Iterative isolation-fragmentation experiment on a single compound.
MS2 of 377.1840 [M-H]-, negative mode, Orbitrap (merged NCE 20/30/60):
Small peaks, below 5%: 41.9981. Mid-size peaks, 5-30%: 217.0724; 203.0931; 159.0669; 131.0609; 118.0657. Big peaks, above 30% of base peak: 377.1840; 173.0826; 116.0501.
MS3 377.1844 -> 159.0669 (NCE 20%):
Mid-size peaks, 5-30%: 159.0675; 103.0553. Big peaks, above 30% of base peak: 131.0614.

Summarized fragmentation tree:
C19H21N8O- -(C11H14N4O)-> C8H7N4-
Predicted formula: C19H22N8O
2D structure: Cc1ccc(-c2nnn(CC(=O)NC3CCCN(c4cccnn4)C3)n2)cc1
